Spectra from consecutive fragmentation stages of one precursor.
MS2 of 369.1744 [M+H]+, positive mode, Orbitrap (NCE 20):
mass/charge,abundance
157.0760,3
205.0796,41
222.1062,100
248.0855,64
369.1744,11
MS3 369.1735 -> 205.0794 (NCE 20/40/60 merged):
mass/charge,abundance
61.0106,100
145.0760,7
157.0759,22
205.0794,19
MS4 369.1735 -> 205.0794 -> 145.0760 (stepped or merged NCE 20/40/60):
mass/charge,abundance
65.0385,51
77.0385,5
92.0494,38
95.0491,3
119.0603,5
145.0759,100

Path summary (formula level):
C20H25N4OS+ -(C9H12N2O)-> C11H13N2S+ -(C2H4S)-> C9H9N2+
{"formula": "C20H24N4OS", "smiles": "CSCCC(NC(=O)NCCc1ccccc1)c1nc2ccccc2[nH]1"}
